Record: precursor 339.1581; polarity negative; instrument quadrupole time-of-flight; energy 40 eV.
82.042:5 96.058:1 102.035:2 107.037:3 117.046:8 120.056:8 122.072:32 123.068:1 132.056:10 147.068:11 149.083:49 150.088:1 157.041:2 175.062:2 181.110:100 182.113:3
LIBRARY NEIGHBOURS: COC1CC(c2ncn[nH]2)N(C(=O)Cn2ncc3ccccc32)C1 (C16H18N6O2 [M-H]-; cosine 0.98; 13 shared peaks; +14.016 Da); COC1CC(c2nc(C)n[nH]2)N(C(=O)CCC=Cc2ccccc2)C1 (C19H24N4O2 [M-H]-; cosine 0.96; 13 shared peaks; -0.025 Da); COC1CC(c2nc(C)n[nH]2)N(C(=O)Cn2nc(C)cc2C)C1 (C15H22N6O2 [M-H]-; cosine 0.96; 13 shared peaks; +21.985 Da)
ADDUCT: [M-H]-
NEUTRAL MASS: 340.1648
CANDIDATE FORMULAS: C15H33O2PS2 (-1.7 ppm), C17H20N6O2 (+1.8 ppm), C12H20F4N6O (+5.6 ppm), C9H25ClN10S (-5.6 ppm), C16H27F3O2S (-8.8 ppm); 49 CHNOPSFCl formulas within 10 ppm
FORMULA: C17H20N6O2
FRAGMENTS: 181.110 C8H13N4O-; 149.083 C7H9N4-; 147.068 C7H7N4-; 132.056 C7H6N3-; 122.072 C6H8N3-; 120.056 C6H6N3-; 117.046 C7H5N2-; 82.042 C3H4N3-
SMILES: COC1CC(c2nc(C)n[nH]2)N(C(=O)Cn2ncc3ccccc32)C1
